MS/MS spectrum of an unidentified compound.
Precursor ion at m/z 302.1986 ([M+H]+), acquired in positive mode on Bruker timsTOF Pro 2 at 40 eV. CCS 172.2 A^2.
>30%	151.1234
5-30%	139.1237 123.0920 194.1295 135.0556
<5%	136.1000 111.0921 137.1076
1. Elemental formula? C16H23N5O
2. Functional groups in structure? urea, pyridine, pyrazole
3. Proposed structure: CCc1nn(C)c(CC)c1CNC(=O)NCc1ccncc1
